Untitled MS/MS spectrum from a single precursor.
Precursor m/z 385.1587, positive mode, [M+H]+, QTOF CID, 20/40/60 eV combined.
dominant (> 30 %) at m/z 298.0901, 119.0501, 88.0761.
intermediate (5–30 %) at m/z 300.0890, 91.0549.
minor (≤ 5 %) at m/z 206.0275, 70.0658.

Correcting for [M+H]+, the parent compound comes out at 385.1587 - 1.0073 = 384.1514 Da.
Taking C21H24N2O3S from the 112 candidates at 10 ppm (+1.7 ppm error, RDBE 11).
So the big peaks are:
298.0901 C17H16NO2S+, loss of morpholine (C4H9NO)
119.0501 C8H7O+, loss of C13H18N2O2S
91.0549 C7H7+, loss of C14H18N2O3S
88.0761 C4H10NO+, loss of C17H15NO2S
Verdict: 4-methyl-N-[3-(morpholine-4-carbonyl)-4,5,6,7-tetrahydro-1-benzothiophen-2-yl]benzamide, formula C21H24N2O3S, SMILES Cc1ccc(C(=O)Nc2sc3c(c2C(=O)N2CCOCC2)CCCC3)cc1.
